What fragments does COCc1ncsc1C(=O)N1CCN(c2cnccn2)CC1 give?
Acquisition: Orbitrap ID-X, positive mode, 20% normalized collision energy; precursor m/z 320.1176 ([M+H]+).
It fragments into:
(126.000, 64) [C5H4NOS+]; (148.087, 5) [C8H10N3+]; (156.011, 6) [C6H6NO2S+]; (161.082, 6) [C8H9N4+]; (162.090, 12) [C8H10N4+]; (189.077, 17) [C9H9N4O+]; (288.092, 100) [C13H14N5OS+]
